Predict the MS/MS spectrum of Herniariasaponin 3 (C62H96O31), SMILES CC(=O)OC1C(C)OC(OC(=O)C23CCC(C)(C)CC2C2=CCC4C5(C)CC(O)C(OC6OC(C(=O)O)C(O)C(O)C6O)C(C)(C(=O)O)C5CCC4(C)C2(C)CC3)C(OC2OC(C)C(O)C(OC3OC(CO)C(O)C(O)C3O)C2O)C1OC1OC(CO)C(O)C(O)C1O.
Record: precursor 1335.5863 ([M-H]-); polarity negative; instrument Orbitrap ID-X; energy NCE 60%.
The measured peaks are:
• 113.0240 799 "C5H5O3-"
• 101.0241 222 "C4H5O3-"
• 95.0136 197 "C5H3O2-"
• 85.0292 958 "C4H5O2-"
• 73.0291 268 "C3H5O2-"
• 72.9927 999 "C2HO3-"
• 71.0135 567 "C3H3O2-"
